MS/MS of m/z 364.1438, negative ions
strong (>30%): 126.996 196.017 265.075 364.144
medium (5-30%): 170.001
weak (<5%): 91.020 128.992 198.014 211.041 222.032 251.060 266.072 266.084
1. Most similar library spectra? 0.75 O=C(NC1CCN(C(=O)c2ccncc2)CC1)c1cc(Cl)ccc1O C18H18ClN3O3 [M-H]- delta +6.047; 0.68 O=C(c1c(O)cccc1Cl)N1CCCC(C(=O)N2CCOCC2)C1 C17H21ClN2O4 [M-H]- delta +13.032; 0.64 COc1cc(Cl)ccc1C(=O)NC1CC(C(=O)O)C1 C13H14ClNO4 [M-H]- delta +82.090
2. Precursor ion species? [M-H]-
3. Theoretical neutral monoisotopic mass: 365.1506
4. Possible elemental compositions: C18H24ClN3O3 (+1.3 ppm), C11H20F5N5O3 (+6.7 ppm), C15H23F3N3O2P (+8.4 ppm), C22H24NO2P (-9.3 ppm), C12H23N5O8 (-9.8 ppm); 74 CHNOPSFCl formulas within 10 ppm
5. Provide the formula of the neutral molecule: C18H24ClN3O3
6. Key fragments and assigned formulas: 265.075 C13H14ClN2O2-; 196.017 C9H7ClNO2-; 126.996 C6H4ClO-
7. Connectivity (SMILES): O=C(NC1CCN(CC(=O)N2CCCC2)CC1)c1cc(Cl)ccc1O
8. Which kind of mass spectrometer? Bruker timsTOF Pro 2
9. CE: 40 eV
10. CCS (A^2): 195.1
